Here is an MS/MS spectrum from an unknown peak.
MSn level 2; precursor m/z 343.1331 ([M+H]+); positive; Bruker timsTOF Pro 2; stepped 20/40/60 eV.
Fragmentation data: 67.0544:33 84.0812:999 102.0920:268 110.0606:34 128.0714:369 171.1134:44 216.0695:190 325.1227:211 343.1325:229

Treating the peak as [M+H]+ leaves a neutral of 343.1331 - 1.0073 = 342.1258 Da.
Elemental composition C15H22N2O5S (+2.6 ppm, RDBE 6), picked from 74 formulas within 10 ppm.
Assigned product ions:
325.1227 C15H21N2O4S+, loss of water (H2O)
216.0695 C9H14NO3S+, loss of C6H9NO2
171.1134 C8H15N2O2+, loss of C7H8O3S
128.0714 C6H10NO2+, loss of C9H13NO3S
110.0606 C6H8NO+, loss of C9H15NO4S
102.0920 C5H12NO+, loss of C10H11NO4S
84.0812 C5H10N+, loss of C10H13NO5S; tetrahydropyridinium (piperidine type)
67.0544 C5H7+, loss of C10H16N2O5S
Observed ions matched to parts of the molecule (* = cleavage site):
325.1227 *C1CCCN(C(=O)NCCOc2ccc(S(C)(=O)=O)cc2)C1
216.0695 *NCCOc1ccc(S(C)(=O)=O)cc1
171.1134 *CCNC(=O)N1CCCC(O)C1
128.0714 *C(=O)N1CCCC(O)C1
Our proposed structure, C1CCC(O)CN1C(=O)NCCOc1ccc(S(C)(=O)=O)cc1, matches the formula C15H22N2O5S.
